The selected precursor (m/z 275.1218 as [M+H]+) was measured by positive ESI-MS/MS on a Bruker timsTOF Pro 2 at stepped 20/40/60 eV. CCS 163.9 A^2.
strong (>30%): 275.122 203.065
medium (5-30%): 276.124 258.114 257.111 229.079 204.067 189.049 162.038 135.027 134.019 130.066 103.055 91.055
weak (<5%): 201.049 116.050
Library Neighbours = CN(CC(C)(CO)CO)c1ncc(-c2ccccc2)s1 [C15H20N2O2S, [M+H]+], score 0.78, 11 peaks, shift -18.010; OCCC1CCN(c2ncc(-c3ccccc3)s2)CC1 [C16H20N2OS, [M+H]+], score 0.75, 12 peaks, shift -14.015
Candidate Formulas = C15H18N2OS (+2.0 ppm), C7H15ClN10 (-8.9 ppm), C7H17ClF2N6O (+9.0 ppm); 27 CHNOPSFCl formulas within 10 ppm
Formula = C15H18N2OS
Smiles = c1nc(N2CCCC(O)CC2)sc1-c1ccccc1
Name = 1-(5-Phenyl-1,3-thiazol-2-yl)azepan-4-ol
